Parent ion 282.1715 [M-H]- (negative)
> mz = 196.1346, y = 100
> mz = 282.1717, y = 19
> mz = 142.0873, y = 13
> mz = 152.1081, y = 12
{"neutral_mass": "283.1784", "candidate_formulas": "C15H25NO4 (+1.5 ppm), C16H26FNS (+6.3 ppm), C8H22FN7O3 (+6.9 ppm); 11 CHNOPSFCl formulas within 10 ppm", "formula": "C15H25NO4", "fragments": "196.1346 C11H18NO2-; 152.1081 C9H14NO-; 142.0873 C7H12NO2-", "groups": "carboxylic acid; amide", "smiles": "CC(CN(C(=O)C1C(C)OC(C)C1C)C1CC1)C(=O)O", "instrument": "Bruker timsTOF Pro 2", "collision_energy": "20 eV", "ccs": "169.4"}
